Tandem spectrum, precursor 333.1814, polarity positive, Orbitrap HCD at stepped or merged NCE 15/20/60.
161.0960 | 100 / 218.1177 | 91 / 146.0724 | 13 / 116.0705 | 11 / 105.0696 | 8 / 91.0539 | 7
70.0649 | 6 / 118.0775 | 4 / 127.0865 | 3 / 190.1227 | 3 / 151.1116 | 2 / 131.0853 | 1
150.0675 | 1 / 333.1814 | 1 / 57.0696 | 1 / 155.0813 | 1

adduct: [M+H]+
formula: C18H24N2O4
smiles: CC(C)(C)c1ccc(C(=O)NCC(=O)NC(C(=O)O)C2CC2)cc1
